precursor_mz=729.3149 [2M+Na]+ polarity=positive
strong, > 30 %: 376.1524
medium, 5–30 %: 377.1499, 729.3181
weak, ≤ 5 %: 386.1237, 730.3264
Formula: C21H23NO4
Precursor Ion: C42H46N2NaO8+
Fragments: 376.1524 C21H23NNaO4+
Instrument: Bruker timsTOF Pro 2
Collision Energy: 20 eV
Ccs: 254.0
